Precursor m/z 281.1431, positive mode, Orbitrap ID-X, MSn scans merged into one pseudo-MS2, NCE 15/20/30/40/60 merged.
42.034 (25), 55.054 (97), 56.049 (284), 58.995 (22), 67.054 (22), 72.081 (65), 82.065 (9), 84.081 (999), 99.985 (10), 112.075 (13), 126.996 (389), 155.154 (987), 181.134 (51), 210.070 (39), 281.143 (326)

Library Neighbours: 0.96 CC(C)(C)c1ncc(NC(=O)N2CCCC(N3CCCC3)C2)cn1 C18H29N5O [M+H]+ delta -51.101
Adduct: [M+H]+
Neutral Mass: 280.1358
Candidate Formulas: C13H20N4OS (+0.1 ppm), C13H26ClO2P (-0.3 ppm), C12H22ClFN2O2 (+1.6 ppm), C10H21FN4O2S (-3.9 ppm), C8H15F3N8 (-4.8 ppm); 9 CHNOPSFCl formulas within 5 ppm
Formula: C13H20N4OS
Smiles: C1CCN(C(=O)Nc2nccs2)C1CN1CCCC1
